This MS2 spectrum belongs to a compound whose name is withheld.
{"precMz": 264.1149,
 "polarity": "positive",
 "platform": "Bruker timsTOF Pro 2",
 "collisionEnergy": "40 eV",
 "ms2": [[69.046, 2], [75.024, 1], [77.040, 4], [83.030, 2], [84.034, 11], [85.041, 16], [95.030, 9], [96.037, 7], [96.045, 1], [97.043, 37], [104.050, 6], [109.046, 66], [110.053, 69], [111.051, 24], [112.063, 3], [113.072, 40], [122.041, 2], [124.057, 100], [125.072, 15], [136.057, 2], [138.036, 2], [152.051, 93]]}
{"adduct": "[M+H]+", "neutral_mass": "263.1070", "precursor_ion": "C13H15FN3O2+", "fragments": "152.051 C8H7FNO+, 124.057 C7H7FN+, 113.072 C5H9N2O+, 111.051 C6H6FN+, 109.046 C7H6F+, 96.037 C6H5F+, 95.030 C6H4F+, 85.041 C3H5N2O+", "diagnostic_ions": "109.046 = fluorobenzyl", "formula": "C13H14FN3O2", "rdbe": "8", "name": "2-[(1-ethyl-1H-pyrazol-4-yl)oxy]-N-(3-fluorophenyl)acetamide", "smiles": "CCn1cc(OCC(=O)Nc2cccc(F)c2)cn1"}
